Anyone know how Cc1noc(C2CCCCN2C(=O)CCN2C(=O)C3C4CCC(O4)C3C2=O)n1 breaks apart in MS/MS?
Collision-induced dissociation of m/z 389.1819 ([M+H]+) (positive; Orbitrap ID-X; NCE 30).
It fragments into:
strong (>30%): 222.076 [C11H12NO4+]
medium (5-30%): 84.080 [C5H10N+] 72.080 [C4H10N+] 74.096 55.018 [C3H3O+] 316.186
weak (<5%): 194.080 168.113 [C8H14N3O+] 70.065 [C4H8N+]
